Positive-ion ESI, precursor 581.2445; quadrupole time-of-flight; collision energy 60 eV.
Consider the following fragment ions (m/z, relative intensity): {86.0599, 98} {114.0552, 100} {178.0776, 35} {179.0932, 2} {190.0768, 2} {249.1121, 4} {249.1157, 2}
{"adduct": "[2M+H]+", "neutral_mass": "290.1179", "fragments": "178.0776 C9H9FN3+, 114.0552 C5H8NO2+, 86.0599 C4H8NO+", "formula": "C14H15FN4O2", "groups": "amide; benzene ring; pyrazole; aryl fluoride", "smiles": "CC(=O)N(C)CC(=O)Nc1ccc(-n2cccn2)c(F)c1"}
